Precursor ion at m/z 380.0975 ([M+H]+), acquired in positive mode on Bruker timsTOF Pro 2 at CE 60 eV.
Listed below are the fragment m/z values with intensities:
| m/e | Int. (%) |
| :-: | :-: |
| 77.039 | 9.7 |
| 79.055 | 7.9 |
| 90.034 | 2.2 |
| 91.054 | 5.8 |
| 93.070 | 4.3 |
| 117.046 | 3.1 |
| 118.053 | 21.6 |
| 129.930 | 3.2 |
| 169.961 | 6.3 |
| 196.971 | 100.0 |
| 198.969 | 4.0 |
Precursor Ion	C17H23BrN3O2+
Fragments	196.971 C7H6BrN2+, 118.053 C7H6N2+, 77.039 C6H5+
Formula	C17H22BrN3O2
Groups	amide; pyrrolidine; pyrimidine; aryl bromide
Smiles	O=C(c1nc(C2CC2)ncc1Br)N1CCCC1C1CCOCC1
Name	5-bromo-2-cyclopropyl-4-[2-(oxan-4-yl)pyrrolidine-1-carbonyl]pyrimidine
